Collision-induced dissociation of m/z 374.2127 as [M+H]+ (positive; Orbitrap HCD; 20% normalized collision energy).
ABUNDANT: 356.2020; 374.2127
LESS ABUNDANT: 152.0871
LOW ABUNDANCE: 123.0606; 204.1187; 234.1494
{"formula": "C22H28FNO3", "smiles": "COc1cccc(C(O)C2CCN(CCc3ccc(F)cc3)CC2)c1OC", "name": "Volinanserin"}
